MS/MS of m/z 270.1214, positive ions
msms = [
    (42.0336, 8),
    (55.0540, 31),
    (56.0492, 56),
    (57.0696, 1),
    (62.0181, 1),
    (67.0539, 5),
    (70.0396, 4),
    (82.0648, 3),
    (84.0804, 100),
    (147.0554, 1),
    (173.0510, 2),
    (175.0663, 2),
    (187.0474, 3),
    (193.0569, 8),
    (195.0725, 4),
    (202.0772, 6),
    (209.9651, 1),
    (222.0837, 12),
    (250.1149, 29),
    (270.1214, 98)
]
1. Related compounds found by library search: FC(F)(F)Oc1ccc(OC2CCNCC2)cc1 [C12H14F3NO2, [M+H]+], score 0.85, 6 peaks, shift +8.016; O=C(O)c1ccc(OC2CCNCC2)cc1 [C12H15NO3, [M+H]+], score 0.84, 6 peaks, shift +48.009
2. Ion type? [M+H]+
3. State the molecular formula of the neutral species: C13H14F3N3
4. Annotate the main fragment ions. 84.0804 C5H10N+, 56.0492 C3H6N+, 55.0540 C4H7+
5. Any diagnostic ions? 84.0804 = tetrahydropyridinium (piperidine type)
6. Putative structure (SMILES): FC(F)(F)c1nc2ccccc2n1C1CCNCC1
7. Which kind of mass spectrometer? Orbitrap ID-X
8. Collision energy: merged NCE 20/30/60
